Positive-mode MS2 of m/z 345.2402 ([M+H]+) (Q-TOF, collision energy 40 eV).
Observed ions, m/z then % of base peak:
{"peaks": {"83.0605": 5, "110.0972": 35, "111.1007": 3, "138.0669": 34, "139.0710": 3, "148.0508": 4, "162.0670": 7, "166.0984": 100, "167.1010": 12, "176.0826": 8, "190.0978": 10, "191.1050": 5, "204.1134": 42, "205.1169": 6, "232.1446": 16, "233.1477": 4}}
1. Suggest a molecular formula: C18H28N6O
2. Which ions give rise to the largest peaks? 232.1446 C13H18N3O+, 204.1134 C11H14N3O+, 166.0984 C8H12N3O+, 138.0669 C6H8N3O+, 110.0972 C7H12N+
3. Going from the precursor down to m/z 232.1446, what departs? C5H11N3
4. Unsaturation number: 8
5. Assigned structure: CCOc1cncc(N(C)CC2CCCN(C)C2c2cncn2C)n1
